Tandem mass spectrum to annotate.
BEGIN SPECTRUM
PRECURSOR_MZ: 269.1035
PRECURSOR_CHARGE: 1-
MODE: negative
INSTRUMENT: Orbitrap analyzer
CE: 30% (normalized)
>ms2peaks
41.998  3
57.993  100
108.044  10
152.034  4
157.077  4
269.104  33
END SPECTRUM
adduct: [M-H]-
neutral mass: 270.1117
fragments: 152.034 C5H4N4O2-, 108.044 C4H4N4-, 57.993 CNO2-
formula: C14H14N4O2
rdbe: 10
smiles: O=C(NO)c1cnc(NC2(c3ccccc3)CC2)nc1
